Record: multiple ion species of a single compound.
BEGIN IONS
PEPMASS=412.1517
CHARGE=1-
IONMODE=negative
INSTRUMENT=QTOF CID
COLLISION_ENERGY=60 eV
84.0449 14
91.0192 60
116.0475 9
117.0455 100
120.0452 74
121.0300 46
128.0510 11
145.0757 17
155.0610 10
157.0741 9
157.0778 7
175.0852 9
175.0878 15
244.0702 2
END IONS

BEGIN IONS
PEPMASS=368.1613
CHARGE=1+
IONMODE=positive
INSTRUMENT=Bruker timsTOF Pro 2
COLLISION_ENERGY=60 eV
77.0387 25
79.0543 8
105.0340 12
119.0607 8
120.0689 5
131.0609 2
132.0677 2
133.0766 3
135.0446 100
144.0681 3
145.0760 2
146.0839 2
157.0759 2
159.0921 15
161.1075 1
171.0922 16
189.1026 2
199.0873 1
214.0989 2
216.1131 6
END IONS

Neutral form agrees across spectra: 367.1535 from 412.1517 as [M+HCOO]-, 367.1540 from 368.1613 as [M+H]+.
Question: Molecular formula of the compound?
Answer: C20H21N3O4
Question: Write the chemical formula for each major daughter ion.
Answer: from the [M+HCOO]- precursor, 145.0757 C9H9N2-; 121.0300 C7H5O2-; 120.0452 C7H6NO-; 117.0455 C7H5N2-; 91.0192 C6H3O-
Question: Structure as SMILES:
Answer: O=C(CNc1ccccc1N1CCCC1=O)NCc1ccc2c(c1)OCO2
